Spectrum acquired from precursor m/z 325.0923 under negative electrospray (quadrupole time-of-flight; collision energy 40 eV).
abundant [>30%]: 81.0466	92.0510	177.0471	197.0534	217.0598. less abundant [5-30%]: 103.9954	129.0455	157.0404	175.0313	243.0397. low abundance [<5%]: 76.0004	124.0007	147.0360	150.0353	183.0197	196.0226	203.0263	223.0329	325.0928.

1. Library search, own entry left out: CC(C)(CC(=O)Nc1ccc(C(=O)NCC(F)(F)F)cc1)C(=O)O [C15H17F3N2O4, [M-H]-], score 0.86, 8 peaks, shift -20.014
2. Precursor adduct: [M-H]-
3. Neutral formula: C14H13F3N4O2
4. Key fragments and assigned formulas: 217.0598 C9H8F3N2O-; 197.0534 C9H7F2N2O-; 177.0471 C9H6FN2O-; 157.0404 C9H5N2O-; 92.0510 C6H6N-
5. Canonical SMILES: N(CC(F)(F)F)C(=O)c1ccc(NC(=O)c2cn[nH]c2C)cc1
